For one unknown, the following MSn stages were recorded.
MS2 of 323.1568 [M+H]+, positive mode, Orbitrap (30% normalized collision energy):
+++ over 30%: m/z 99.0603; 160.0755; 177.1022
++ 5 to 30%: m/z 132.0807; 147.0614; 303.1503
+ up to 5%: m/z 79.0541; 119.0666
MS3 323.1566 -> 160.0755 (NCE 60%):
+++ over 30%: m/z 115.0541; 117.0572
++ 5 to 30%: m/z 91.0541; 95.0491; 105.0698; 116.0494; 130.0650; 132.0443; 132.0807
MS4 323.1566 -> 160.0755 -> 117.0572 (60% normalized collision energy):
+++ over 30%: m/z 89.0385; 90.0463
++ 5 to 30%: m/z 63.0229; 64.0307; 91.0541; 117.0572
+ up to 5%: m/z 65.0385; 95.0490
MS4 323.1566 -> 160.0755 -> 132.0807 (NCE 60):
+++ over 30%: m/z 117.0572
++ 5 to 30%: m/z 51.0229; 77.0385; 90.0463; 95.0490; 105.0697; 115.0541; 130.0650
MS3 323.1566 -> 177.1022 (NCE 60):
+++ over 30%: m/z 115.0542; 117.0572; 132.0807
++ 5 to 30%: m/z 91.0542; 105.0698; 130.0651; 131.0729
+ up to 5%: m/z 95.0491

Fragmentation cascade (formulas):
C17H21F2N2O2+ -(C7H11F2NO)-> C10H10NO+ -(C2H3O)-> C8H7N+
C17H21F2N2O2+ -(C7H11F2NO)-> C10H10NO+ -(CO)-> C9H10N+
C17H21F2N2O2+ -(C7H8F2O)-> C10H13N2O+
1. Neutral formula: C17H20F2N2O2
2. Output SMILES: NC(=O)C1Cc2ccccc2N(C(=O)C2CCCC(F)(F)C2)C1
